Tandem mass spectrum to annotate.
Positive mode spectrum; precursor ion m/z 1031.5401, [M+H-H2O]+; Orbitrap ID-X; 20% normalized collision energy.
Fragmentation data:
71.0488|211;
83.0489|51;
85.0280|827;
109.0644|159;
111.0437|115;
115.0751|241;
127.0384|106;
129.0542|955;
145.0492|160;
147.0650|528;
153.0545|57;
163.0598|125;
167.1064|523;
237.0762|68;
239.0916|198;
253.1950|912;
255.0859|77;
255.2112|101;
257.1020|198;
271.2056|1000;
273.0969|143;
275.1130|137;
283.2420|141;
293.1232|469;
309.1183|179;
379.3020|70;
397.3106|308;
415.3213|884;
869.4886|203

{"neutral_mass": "1048.5454", "fragments": "293.1232 C12H21O8+, 147.0650 C6H11O4+, 129.0542 C6H9O3+, 85.0280 C4H5O2+, 71.0488 C4H7O+", "formula": "C51H84O22", "class": "Lipids and lipid-like molecules > Steroids and steroid derivatives > Steroidal glycosides", "smiles": "CC(CCC1(O)OC2CC3C4CC=C5CC(OC6OC(CO)C(OC7OC(C)C(O)C(O)C7O)C(O)C6OC6OC(C)C(O)C(O)C6O)CCC5(C)C4CCC3(C)C2C1C)COC1OC(CO)C(O)C(O)C1O"}
